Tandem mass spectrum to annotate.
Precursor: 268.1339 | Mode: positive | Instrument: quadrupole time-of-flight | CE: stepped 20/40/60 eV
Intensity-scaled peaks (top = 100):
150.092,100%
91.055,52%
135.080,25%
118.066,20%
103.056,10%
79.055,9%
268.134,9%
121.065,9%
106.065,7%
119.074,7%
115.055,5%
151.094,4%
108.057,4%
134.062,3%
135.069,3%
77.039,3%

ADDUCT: [M+H-CH3OH]+
NEUTRAL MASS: 299.1521
PRECURSOR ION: C17H18NO2+
FRAGMENTS: 150.092 C9H12NO+; 135.080 C9H11O+; 91.055 C7H7+
DIAGNOSTIC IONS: 121.065 = methoxybenzyl; 91.055 = benzyl/tropylium
FORMULA: C18H21NO3
RDBE: 9
GROUPS: amide; methoxy; benzene ring
SMILES: COc1ccc(CCNC(=O)C(OC)c2ccccc2)cc1
